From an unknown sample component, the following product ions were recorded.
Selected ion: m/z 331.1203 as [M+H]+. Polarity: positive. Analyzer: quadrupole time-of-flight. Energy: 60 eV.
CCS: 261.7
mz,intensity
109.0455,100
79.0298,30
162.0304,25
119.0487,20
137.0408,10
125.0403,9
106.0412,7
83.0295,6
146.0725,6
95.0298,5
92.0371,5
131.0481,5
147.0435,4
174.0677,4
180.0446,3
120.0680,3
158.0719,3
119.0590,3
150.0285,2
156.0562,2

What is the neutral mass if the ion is [M+H]+? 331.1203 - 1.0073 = 330.1130 Da.
Elemental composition C16H15FN4O3 (+0.6 ppm, RDBE 11), picked from 65 formulas within 10 ppm.
Taking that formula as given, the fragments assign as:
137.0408 C8H6FO+, loss of C8H10N4O2
125.0403 C7H6FO+, loss of C9H10N4O2
119.0487 C8H7O+, loss of C8H9FN4O2
109.0455 C7H6F+, loss of C9H10N4O3; fluorobenzyl
95.0298 C6H4F+, loss of C10H12N4O3
92.0371 C5H4N2+, loss of C11H12FN2O3
83.0295 C5H4F+, loss of C11H12N4O3
Structural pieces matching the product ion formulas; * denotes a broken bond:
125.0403 *C(*)Oc1cccc(F)c1
95.0298 *c1cccc(F)c1
Identified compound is 3-[3-(3-fluorophenoxy)pyrrolidine-1-carbonyl]pyrazine-2-carboxamide; C16H15FN4O3; NC(=O)c1nccnc1C(=O)N1CCC(Oc2cccc(F)c2)C1
Because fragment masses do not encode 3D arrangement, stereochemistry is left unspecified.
